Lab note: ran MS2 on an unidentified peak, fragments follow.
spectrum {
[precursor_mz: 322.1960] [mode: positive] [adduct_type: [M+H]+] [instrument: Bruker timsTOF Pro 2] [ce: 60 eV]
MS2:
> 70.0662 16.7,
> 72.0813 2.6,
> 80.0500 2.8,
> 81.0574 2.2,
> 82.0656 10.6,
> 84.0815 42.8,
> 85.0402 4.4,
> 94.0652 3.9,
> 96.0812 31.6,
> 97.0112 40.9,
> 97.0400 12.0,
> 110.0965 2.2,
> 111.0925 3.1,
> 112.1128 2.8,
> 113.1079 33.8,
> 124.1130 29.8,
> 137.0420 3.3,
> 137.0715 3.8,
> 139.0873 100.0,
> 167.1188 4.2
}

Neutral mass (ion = [M+H]+): 322.1960 - 1.0073 = 321.1887 Da.
Searched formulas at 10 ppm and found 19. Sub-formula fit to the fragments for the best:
C14H28FN3O2S +0.3 ppm, 98%
C17H27N3OS +3.9 ppm, 100%
C14H25F2N3O3 +7.2 ppm, 87%
C14H23N7O2 -8.1 ppm, 88%
Best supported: C17H27N3OS, mass error +3.9 ppm, RDBE 6.
Interpretation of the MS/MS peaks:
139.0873 C7H11N2O+, loss of C10H17NS
113.1079 C6H13N2+, loss of C11H15NOS
97.0112 C5H5S+, loss of C12H23N3O
96.0812 C6H10N+, loss of C11H18N2OS
84.0815 C5H10N+, loss of C12H18N2OS
The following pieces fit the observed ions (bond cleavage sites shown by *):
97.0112 *Cc1cccs1
84.0815 *C(*)N1CCCC1
Formula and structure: C17H27N3OS; CC(CNC(=O)N1CCC(N2CCCC2)C1)Cc1cccs1
